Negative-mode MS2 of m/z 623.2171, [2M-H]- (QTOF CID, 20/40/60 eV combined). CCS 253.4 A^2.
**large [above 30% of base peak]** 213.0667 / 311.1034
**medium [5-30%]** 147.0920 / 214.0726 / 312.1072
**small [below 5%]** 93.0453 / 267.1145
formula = C17H16N2O4
fragments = 311.1034 C17H15N2O4-, 267.1145 C16H15N2O2-, 213.0667 C12H9N2O2-
groups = carboxylic acid, amide, benzene ring, pyridine, pyrrolidine
smiles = O=C(O)C1CCN(C(=O)c2ccccc2Oc2cccnc2)C1
